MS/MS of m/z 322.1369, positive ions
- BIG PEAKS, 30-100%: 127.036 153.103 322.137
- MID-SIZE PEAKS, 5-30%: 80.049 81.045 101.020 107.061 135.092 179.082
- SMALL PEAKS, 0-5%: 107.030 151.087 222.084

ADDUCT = [M+H]+
FORMULA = C16H17F2N3O2
SMILES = O=C(NCc1cc(F)ccc1F)C1CCCOC1c1cn[nH]c1
NAME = (2R,3R)-N-[(2,5-difluorophenyl)methyl]-2-(1H-pyrazol-4-yl)oxane-3-carboxamide
INSTRUMENT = Bruker timsTOF Pro 2
COLLISION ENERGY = 20/40/60 eV combined
CCS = 173.4
